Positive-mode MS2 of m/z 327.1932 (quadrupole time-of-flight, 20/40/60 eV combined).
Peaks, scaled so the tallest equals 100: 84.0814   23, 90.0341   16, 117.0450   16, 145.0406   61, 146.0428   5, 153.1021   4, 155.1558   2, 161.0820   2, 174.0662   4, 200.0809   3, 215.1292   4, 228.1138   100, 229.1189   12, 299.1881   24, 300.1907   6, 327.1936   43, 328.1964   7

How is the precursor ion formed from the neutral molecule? [M+H]+. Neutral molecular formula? C17H22N6O. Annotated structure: O=C(c1ccccc1-n1cnnn1)N1CCCC(N2CCCC2)C1.
